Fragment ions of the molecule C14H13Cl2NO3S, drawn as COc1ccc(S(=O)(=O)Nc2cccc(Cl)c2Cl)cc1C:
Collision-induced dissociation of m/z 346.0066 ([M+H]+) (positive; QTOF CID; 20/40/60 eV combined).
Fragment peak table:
Intense, 30-100%: 91.055	121.065	185.028
Moderate, 5-30%: 77.039	105.032	105.035	106.041	109.065	137.060
Faint, 0-5%: 119.062	149.072	150.071
